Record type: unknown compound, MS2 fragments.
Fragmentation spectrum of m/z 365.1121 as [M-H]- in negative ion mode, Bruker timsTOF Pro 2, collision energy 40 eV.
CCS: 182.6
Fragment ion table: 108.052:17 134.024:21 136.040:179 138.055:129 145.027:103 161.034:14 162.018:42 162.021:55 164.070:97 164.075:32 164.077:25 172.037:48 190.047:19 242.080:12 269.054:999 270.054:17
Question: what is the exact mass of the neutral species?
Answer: 366.1191
Question: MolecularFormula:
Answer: C18H17F3N2O3
Question: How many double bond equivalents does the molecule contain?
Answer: 10
Question: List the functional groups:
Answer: amide, benzene ring, pyrrolidine, furan, trifluoromethyl
Question: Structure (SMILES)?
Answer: O=C(NCc1cccc(C(F)(F)F)c1)C1CCCN1C(=O)c1ccco1
